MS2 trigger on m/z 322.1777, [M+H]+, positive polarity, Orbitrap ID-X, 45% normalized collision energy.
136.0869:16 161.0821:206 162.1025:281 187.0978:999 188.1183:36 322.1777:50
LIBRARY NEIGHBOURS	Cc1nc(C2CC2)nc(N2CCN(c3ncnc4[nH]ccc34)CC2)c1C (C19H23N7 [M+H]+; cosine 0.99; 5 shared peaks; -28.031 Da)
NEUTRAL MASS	321.1702
FORMULA	C17H19N7
SMILES	c1nc(N2CCN(c3ncnc4c3CCC4)CC2)c2cc[nH]c2n1
